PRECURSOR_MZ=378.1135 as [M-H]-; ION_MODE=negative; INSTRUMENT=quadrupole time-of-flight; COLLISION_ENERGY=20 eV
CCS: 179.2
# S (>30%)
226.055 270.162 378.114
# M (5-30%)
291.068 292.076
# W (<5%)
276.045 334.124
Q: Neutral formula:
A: C17H21N3O5S
Q: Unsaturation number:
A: 9
Q: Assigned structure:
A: CC(C)S(=O)(=O)c1ccc(C(=O)Nc2ccn(C(C)(C)C(=O)O)n2)cc1
